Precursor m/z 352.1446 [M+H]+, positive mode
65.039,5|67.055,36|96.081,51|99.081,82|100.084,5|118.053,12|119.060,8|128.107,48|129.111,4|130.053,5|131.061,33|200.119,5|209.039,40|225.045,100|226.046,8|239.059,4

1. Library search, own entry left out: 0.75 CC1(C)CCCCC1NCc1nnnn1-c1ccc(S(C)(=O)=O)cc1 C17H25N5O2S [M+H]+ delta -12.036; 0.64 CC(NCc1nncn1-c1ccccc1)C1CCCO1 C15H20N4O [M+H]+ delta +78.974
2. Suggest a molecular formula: C15H21N5O3S
3. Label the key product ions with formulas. 239.059 C9H11N4O2S+; 225.045 C8H9N4O2S+; 128.107 C7H14NO+; 99.081 C6H11O+; 96.081 C6H10N+; 67.055 C5H7+; 65.039 C5H5+
4. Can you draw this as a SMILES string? COCC(NCc1nnnn1-c1ccc(S(C)(=O)=O)cc1)C1CC1
5. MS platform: Bruker timsTOF Pro 2
6. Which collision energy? 40 eV
7. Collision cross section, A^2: 191.9
